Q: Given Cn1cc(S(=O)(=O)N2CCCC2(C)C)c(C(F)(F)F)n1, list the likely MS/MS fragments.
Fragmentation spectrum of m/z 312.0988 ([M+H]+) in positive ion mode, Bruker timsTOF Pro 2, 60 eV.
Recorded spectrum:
strong (>30%): 149.0328 [C5H4F3N2+] 146.0295 212.9945 [C5H4F3N2O2S+] 83.0860 [C6H11+] 106.0031 84.0813 [C5H10N+]
medium (5-30%): 101.0206 75.0046 170.0029 165.0265 81.0704 [C6H9+] 177.0391
CCS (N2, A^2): 156.3
